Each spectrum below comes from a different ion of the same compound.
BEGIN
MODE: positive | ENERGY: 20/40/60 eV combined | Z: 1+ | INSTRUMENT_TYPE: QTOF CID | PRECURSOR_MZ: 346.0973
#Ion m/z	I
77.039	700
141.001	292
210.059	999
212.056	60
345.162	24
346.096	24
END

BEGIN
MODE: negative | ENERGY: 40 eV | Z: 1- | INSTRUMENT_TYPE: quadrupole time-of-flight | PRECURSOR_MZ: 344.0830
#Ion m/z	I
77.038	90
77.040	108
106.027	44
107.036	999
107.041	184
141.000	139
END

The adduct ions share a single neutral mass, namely 345.0900 from 346.0973 as [M+H]+; 345.0903 from 344.0830 as [M-H]-.
FORMULA	C15H15N5O3S
FRAGMENTS	from the [M-H]- precursor, 107.036 C4H3N4-; 77.040 C6H5-
SMILES	O=S(=O)(c1ccccc1)N1CCCC1c1nc(-c2cc[nH]n2)no1
